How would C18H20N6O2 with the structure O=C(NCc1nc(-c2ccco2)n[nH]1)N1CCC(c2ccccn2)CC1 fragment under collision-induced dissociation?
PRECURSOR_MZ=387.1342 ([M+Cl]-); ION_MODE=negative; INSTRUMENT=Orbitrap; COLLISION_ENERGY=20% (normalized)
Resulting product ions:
mass/charge|Rel. Int.|Annotation
41.9981|0.023|CNO-
189.0410|0.696|C8H5N4O2-
341.1079|0.076|
351.1569|1.000|C18H19N6O2-
